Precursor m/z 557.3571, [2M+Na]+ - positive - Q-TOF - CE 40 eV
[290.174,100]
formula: C15H25NO3
